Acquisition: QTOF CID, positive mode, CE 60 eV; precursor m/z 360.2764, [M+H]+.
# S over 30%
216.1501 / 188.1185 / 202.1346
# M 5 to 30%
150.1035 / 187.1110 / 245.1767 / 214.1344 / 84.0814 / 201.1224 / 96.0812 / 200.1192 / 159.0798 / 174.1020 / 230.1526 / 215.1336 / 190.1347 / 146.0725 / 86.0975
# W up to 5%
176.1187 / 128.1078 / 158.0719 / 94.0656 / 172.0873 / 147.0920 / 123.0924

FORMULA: C20H33N5O
SMILES: CN(CC(O)CN1CCC(c2nccc(N3CCCC3)n2)CC1)C1CC1
